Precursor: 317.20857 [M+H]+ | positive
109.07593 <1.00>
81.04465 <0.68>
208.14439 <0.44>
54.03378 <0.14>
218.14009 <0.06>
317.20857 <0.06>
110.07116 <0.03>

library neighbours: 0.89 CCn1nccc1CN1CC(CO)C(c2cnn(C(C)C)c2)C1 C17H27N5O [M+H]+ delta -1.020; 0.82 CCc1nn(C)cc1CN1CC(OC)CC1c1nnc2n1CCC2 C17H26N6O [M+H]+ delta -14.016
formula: C16H24N6O
smiles: CCn1cc(CN2CC(OC)CC2c2nnc3n2CCC3)cn1
instrument: Orbitrap ID-X, MSn scans merged into one pseudo-MS2
collision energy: NCE 15/20/30/40/60 merged
